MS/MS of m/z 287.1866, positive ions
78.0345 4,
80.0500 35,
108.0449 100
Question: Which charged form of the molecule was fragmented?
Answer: [M+H]+
Question: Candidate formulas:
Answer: C16H22N4O (-0.1 ppm), C8H24ClFN8 (-1.1 ppm), C16H30S2 (+1.5 ppm), C8H23FN6O4 (+9.9 ppm); 12 CHNOPSFCl formulas within 10 ppm
Question: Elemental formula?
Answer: C16H22N4O
Question: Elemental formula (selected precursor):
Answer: C16H23N4O+
Question: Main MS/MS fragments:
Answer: 108.0449 C6H6NO+; 80.0500 C5H6N+; 78.0345 C5H4N+
Question: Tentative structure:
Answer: CN(C(=O)c1cccn1C)c1cc(C2CCCCC2)[nH]n1
Question: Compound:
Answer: N-(5-cyclohexyl-1H-pyrazol-3-yl)-N,1-dimethyl-1H-pyrrole-2-carboxamide
Question: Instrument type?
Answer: Bruker timsTOF Pro 2
Question: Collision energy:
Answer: 60 eV
Question: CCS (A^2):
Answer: 172.3
